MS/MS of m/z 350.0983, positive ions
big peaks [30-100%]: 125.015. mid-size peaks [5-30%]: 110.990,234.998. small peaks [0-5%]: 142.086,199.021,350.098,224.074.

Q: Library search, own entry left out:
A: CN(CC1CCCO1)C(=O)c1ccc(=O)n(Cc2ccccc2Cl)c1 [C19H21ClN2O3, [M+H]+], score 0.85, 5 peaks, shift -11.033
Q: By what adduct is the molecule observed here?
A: [M+H]+
Q: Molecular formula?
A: C18H20ClNO2S
Q: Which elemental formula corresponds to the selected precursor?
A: C18H21ClNO2S+
Q: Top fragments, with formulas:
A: 142.086 C7H12NO2+; 125.015 C7H6Cl+; 110.990 C5H3OS+
Q: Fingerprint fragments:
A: 125.015 = chlorobenzyl
Q: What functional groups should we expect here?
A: amide; benzene ring; piperidine; thiophene; aryl chloride
Q: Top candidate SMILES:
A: O(Cc1ccc(Cl)cc1)CC1CCN(C(=O)c2ccsc2)CC1
Q: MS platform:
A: Orbitrap ID-X
Q: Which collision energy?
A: NCE 30%
